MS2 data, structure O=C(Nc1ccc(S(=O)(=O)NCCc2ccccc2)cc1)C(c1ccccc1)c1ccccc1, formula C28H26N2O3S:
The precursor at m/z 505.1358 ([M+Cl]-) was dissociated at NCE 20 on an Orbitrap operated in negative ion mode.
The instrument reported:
167.086 / 140 | 301.064 / 1000 | 469.158 / 822 C28H25N2O3S-
